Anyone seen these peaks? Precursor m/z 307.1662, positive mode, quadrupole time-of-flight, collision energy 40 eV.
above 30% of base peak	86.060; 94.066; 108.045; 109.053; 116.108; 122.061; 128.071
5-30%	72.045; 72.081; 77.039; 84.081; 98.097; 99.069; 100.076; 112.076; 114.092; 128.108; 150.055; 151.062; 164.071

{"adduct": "[M+H]+", "neutral_mass": "306.1580", "candidate_formulas": "C17H18N6 (-1.2 ppm), C16H22N2O4 (+3.2 ppm), C7H21F3N8S (+8.9 ppm); 26 CHNOPSFCl formulas within 10 ppm", "formula": "C16H22N2O4", "groups": "amide, benzene ring, morpholine", "smiles": "CCC1CN(C(=O)COc2ccc(NC(C)=O)cc2)CCO1"}
